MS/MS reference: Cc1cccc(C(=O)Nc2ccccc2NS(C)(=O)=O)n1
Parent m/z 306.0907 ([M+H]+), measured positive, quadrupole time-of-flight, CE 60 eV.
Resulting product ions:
HIGH, 30-100%: 92.050 [C6H6N+], 119.061 [C7H7N2+], 167.061 [C11H7N2+], 183.091 [C12H11N2+], 194.071 [C12H8N3+], 210.103 [C13H12N3+]
MID, 5-30%: 65.039, 80.050 [C5H6N+], 107.060 [C6H7N2+], 135.055 [C7H7N2O+], 157.076, 169.076 [C11H9N2+], 184.088 [C11H10N3+], 198.103 [C12H12N3+], 208.087 [C13H10N3+], 209.095
Ion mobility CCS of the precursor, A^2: 168.0
